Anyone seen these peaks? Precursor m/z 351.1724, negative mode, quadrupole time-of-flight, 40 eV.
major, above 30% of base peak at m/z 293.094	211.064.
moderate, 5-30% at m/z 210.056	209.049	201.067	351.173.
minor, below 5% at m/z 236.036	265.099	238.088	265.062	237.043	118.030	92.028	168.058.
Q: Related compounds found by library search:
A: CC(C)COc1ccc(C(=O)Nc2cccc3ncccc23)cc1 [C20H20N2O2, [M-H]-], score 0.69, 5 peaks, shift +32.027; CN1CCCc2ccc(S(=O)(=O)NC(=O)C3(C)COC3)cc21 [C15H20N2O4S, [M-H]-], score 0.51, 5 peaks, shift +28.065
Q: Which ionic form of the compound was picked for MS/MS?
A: [M-H]-
Q: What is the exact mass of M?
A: 352.1787
Q: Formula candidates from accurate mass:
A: C19H29O4P (-1.9 ppm), C11H25FN8O2S (-2.4 ppm), C21H24N2O3 (+2.8 ppm); 47 CHNOPSFCl formulas within 10 ppm
Q: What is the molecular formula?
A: C21H24N2O3
Q: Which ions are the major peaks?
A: 293.094 C17H13N2O3-, 265.099 C16H13N2O2-, 236.036 C14H6NO3-, 211.064 C13H9NO2-, 210.056 C13H8NO2-, 209.049 C13H7NO2-, 201.067 C11H9N2O2-
Q: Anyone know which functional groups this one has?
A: amide, benzene ring
Q: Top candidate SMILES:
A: C1CC1NC(=O)c1cccc(NC(=O)c2ccc(OCC(C)C)cc2)c1
Q: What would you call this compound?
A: N-[3-(cyclopropylcarbamoyl)phenyl]-4-(2-methylpropoxy)benzamide
